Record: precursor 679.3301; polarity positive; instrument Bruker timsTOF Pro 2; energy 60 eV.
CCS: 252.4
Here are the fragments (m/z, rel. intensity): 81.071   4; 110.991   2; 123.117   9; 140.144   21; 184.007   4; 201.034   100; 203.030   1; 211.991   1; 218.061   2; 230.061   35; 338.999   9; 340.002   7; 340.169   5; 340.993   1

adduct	[2M+H]+
formula	C16H25N3O3S
fragments	340.169 C16H26N3O3S+; 184.007 C7H6NO3S+; 140.144 C9H18N+; 123.117 C9H15+; 81.071 C6H9+
smiles	Cc1[nH]c(C(=O)N2CC3(CCC3)C2C(C)C)c(C)c1S(N)(=O)=O
